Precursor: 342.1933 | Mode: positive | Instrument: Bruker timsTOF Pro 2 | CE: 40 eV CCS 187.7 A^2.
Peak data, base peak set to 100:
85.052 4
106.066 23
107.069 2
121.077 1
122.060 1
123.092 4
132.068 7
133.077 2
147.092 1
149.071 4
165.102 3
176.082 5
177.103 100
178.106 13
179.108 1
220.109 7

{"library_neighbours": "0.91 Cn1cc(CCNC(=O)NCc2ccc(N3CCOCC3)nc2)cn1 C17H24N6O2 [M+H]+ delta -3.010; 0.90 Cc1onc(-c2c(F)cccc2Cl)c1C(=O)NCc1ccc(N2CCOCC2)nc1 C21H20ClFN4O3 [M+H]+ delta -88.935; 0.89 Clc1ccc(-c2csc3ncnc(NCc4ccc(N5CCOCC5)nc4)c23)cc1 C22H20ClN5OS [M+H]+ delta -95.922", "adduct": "[M+H]+", "candidate_formulas": "C18H23N5O2 (+2.5 ppm), C10H28ClN9S (-4.9 ppm), C15H27N5O2S (-7.4 ppm), C23H23N3 (-9.3 ppm); 32 CHNOPSFCl formulas within 10 ppm", "formula": "C18H23N5O2", "fragments": "220.109 C11H14N3O2+; 177.103 C10H13N2O+; 176.082 C9H10N3O+; 165.102 C9H13N2O+; 149.071 C8H9N2O+; 132.068 C8H8N2+; 123.092 C7H11N2+; 106.066 C7H8N+", "smiles": "CC(NC(=O)NCc1ccc(N2CCOCC2)nc1)c1ccccn1"}
